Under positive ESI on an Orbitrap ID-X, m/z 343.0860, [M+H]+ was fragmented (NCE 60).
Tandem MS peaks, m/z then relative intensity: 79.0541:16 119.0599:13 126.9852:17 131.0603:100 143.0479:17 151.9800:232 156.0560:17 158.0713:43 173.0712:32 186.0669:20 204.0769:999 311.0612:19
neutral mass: 342.0787
precursor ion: C16H15N4O3S+
fragments: 158.0713 C9H8N3+, 151.9800 C6H2NO2S+
formula: C16H14N4O3S
rdbe: 12
groups: ester; amide; methoxy; benzene ring; thiophene
smiles: c1(C)ccc(-n2cnc(C(=O)Nc3ccsc3C(=O)OC)n2)cc1
name: methyl 3-({[1-(4-methylphenyl)-1H-1,2,4-triazol-3-yl]carbonyl}amino)-2-thiophenecarboxylate
